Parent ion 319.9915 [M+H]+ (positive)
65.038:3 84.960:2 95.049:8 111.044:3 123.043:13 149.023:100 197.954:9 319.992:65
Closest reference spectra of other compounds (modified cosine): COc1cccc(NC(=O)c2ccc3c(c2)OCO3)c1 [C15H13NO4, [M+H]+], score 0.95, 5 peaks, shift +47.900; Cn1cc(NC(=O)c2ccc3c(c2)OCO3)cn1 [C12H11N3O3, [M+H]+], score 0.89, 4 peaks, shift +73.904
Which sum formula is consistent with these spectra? C14H10BrNO3
Exercise: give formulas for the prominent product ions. 197.954 C7H5BrNO+, 149.023 C8H5O3+, 123.043 C7H7O2+, 95.049 C6H7O+
Double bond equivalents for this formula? 10
Which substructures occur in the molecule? amide, benzene ring, aryl bromide
Identify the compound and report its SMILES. c1(C(=O)Nc2cccc(Br)c2)ccc2c(c1)OCO2
Instrument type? Orbitrap ID-X
Which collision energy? NCE 20/30/60 merged
